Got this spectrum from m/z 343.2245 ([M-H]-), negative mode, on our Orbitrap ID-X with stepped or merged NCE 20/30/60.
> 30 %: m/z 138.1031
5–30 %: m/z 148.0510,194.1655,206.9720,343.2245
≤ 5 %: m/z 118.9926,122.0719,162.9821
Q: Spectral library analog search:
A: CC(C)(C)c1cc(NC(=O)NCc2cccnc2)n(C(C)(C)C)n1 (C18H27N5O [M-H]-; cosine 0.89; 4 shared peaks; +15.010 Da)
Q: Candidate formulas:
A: C23H30F2 (+0.6 ppm), C13H28F4N6 (+1.8 ppm), C17H32N2O5 (+1.9 ppm), C18H28N6O (-2.0 ppm), C20H37ClS (+3.9 ppm); 8 CHNOPSFCl formulas within 5 ppm
Q: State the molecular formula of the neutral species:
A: C18H28N6O
Q: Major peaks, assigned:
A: 194.1655 C11H20N3-; 148.0510 C7H6N3O-; 138.1031 C7H12N3-
Q: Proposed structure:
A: O=C(NCc1ccnc(C)n1)Nc1cc(C(C)(C)C)nn1C(C)(C)C
